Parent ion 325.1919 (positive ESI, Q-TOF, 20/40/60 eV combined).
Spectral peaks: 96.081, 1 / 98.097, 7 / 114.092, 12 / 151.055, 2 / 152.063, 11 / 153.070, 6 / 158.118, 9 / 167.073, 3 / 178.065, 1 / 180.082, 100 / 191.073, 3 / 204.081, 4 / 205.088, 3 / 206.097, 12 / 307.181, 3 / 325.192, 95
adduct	[M+H]+
precursor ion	C20H25N2O2+
formula	C20H24N2O2
rdbe	10
smiles	c1ccc2c(c1)c1ccccc1n2CC(O)CN1CCC(O)CC1
